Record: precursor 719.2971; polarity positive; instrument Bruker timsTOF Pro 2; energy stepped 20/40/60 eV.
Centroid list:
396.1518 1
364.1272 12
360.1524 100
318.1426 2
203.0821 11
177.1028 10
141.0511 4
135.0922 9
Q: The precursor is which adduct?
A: [2M+H]+
Q: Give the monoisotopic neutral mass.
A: 359.1445
Q: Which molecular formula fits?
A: C19H19F2N3O2
Q: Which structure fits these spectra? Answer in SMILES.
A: CN1CCC(=O)Nc2cc(C(=O)NCCc3c(F)cccc3F)ccc21
